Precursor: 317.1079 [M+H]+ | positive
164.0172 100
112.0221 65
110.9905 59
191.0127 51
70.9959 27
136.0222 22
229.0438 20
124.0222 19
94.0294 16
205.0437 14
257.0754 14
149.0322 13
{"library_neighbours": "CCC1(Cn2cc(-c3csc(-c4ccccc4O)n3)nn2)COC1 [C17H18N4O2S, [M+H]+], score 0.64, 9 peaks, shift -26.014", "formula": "C15H16N4O2S", "fragments": "124.0222 C6H6NS+", "groups": "furan, thiazole", "smiles": "CCC1(Cn2cc(-c3csc(-c4ccoc4)n3)nn2)COC1", "instrument": "Bruker timsTOF Pro 2", "collision_energy": "40 eV", "ccs": "177.5"}
